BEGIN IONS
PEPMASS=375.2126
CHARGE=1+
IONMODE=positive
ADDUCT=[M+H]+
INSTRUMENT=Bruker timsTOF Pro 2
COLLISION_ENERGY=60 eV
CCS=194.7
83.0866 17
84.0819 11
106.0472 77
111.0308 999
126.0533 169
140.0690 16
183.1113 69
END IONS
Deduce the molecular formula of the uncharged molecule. C16H25F3N6O
Structure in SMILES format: CC1CN(C(=O)Nc2ncn(C3CCCCC3)n2)CCN1CC(F)(F)F
